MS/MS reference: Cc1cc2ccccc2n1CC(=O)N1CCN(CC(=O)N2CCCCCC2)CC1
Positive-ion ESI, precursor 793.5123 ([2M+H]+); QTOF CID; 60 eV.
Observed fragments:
> 30 %: m/z 397.2588 [C23H33N4O2+], 270.1604 [C16H20N3O+]
5–30 %: m/z 238.1897 [C13H24N3O+], 146.0969 [C10H12N+], 144.0809 [C10H10N+]
≤ 5 %: m/z 271.1585, 226.1930 [C12H24N3O+]
Ion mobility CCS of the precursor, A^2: 280.5
